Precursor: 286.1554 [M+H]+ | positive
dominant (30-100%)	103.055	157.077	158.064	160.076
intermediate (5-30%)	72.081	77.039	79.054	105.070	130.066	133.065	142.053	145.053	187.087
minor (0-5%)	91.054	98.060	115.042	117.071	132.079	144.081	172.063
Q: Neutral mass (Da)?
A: 285.1477
Q: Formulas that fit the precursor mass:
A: C16H19N3O2 (+1.4 ppm), C11H20ClN7 (+4.4 ppm), C8H24ClN7S (-7.4 ppm), C9H24FN5S2 (+8.4 ppm), C9H24N3O5P (+9.7 ppm); 22 CHNOPSFCl formulas within 10 ppm
Q: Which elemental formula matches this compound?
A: C16H19N3O2
Q: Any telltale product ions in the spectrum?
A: 91.054 = benzyl/tropylium; 77.039 = phenyl
Q: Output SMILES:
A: CCc1ccc2nc(CC(=O)N3CCCC3)[nH]c(=O)c2c1
Q: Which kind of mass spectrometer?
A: Bruker timsTOF Pro 2
Q: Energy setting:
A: 60 eV
Q: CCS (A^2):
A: 168.6
